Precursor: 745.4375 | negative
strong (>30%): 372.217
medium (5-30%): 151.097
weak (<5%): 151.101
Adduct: [2M-H]-
Neutral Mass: 373.2226
Formula: C18H27N7O2
Smiles: N(C(=O)NC1CCOC1c1cnn(C(C)C)c1)c1cc(C)nnc1N(C)C
Instrument: Bruker timsTOF Pro 2
Collision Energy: 20 eV
Ccs: 268.2
